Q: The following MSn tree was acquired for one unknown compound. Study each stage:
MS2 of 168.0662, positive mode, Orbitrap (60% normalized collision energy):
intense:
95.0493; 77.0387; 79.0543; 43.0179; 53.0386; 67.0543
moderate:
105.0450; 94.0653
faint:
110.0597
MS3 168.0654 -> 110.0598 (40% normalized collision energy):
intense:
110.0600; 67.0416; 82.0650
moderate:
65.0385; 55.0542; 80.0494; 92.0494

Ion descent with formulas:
C8H10NO3+ -(C2H2O2)-> C6H8NO+
Q: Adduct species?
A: [M+H]+
Q: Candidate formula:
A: C8H9NO3
Q: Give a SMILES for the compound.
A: c1(C)[nH]c(=O)cc(C)c1C(=O)O
